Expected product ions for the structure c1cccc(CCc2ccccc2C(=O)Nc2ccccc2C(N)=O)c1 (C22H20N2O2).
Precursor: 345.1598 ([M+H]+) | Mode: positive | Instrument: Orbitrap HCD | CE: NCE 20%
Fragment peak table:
209.096:100, 328.133:84, 131.049:22, 310.123:4
